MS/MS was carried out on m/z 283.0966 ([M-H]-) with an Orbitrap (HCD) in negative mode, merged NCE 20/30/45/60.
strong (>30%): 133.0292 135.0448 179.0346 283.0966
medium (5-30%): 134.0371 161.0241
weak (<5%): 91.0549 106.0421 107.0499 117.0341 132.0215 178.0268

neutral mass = 284.1049
precursor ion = C17H15O4-
fragments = 179.0346 C9H7O4-, 135.0448 C8H7O2-, 133.0292 C8H5O2-
diagnostic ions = 179.0346 = caffeate
formula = C17H16O4
rdbe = 10
class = Hydroxycinnamic acids and derivatives
groups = ester, phenol, benzene ring
smiles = O=C(C=Cc1ccc(O)c(O)c1)OCCc1ccccc1
name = Caffeic acid phenethyl ester
reported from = Populus violascens, Populus szechuanica, Populus deltoides
